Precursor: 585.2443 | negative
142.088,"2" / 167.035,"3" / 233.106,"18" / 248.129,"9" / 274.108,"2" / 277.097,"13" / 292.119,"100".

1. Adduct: [2M-H]-
2. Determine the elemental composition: C15H19NO5
3. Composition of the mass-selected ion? C30H37N2O10-
4. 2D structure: COc1ccc(O)c(C(=O)N2CCC(CC(=O)O)CC2)c1
5. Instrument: Bruker timsTOF Pro 2
6. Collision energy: 40 eV
7. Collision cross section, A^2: 236.3
